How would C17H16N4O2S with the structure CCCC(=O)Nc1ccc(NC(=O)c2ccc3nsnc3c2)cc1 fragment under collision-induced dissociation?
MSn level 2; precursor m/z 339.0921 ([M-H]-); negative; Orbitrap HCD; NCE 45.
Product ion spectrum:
41.9980 24 CNO-
108.9860 54
133.0400 209 C7H5N2O-
135.0015 300 C6H3N2S-
153.0120 408
203.0816 999 C11H11N2O2-
339.0911 143 C17H15N4O2S-
